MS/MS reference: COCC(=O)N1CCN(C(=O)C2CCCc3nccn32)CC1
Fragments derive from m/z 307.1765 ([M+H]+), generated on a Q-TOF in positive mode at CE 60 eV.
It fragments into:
80.0500	2
81.0454	19
82.0529	6
94.0656	3
95.0608	6
106.0535	25
119.0612	23
121.0770	100
123.0920	3
149.0719	4
CCS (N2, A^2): 167.3
